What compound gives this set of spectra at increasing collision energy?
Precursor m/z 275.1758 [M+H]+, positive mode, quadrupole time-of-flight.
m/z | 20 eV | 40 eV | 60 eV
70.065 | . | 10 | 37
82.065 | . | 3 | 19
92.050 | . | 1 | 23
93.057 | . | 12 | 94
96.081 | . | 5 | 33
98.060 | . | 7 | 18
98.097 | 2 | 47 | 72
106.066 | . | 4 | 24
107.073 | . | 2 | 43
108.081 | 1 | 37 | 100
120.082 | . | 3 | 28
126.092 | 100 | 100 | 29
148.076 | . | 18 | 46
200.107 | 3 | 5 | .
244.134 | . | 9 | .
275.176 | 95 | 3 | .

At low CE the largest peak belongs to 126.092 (C7H12NO+); by high CE, 108.081 (C7H10N+) is largest.
1. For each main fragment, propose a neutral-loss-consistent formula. 148.076 C9H10NO+, 126.092 C7H12NO+, 120.082 C8H10N+, 108.081 C7H10N+, 107.073 C7H9N+, 106.066 C7H8N+, 98.097 C6H12N+, 98.060 C5H8NO+
2. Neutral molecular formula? C16H22N2O2
3. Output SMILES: CN1CCC(C(=O)Nc2ccc3c(c2)CCCO3)CC1
